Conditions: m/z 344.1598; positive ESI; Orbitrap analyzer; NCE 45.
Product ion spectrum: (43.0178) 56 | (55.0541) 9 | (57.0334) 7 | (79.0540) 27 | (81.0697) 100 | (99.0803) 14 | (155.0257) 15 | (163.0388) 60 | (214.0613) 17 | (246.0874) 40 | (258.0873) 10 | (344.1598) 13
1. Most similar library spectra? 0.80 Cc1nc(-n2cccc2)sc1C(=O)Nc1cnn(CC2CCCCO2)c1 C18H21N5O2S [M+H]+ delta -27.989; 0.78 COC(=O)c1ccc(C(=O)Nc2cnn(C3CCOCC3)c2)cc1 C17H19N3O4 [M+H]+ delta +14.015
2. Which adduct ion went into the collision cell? [M+H]+
3. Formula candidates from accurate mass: C13H21F4N3O3 (+1.8 ppm), C19H22FN3S (+2.0 ppm), C18H21N3O4 (-2.0 ppm), C12H30N3O2PS2 (+2.4 ppm), C9H20F3N9S (+3.1 ppm); 25 CHNOPSFCl formulas within 5 ppm
4. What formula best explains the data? C18H21N3O4
5. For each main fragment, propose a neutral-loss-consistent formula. 258.0873 C13H12N3O3+, 246.0874 C12H12N3O3+, 214.0613 C11H8N3O2+, 163.0388 C9H7O3+, 99.0803 C6H11O+, 81.0697 C6H9+, 79.0540 C6H7+, 43.0178 C2H3O+
6. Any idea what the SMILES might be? C1CCOC(Cn2cc(NC(=O)c3ccc(C(=O)OC)cc3)cn2)C1
